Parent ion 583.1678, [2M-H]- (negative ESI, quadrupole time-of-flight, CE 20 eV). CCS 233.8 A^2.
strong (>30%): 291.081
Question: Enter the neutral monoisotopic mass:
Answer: 292.0882
Question: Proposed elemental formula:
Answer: C14H16N2O3S
